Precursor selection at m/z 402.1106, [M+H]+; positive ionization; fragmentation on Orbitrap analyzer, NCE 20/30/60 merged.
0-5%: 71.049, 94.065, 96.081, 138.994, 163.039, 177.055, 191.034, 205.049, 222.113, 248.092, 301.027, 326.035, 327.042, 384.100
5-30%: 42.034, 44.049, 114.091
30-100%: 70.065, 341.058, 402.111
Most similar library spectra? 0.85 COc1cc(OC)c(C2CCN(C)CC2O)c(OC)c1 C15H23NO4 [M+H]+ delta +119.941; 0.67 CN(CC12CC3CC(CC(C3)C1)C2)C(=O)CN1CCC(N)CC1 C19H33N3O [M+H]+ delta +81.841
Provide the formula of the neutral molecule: C21H20ClNO5
PRECURSOR_FORMULA: C21H21ClNO5+
Class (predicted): Flavonoids / Flavones
Resolved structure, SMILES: CN1CCC(c2c(O)cc(O)c3c(=O)cc(-c4ccccc4Cl)oc23)C(O)C1
Give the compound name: Flavopiridol
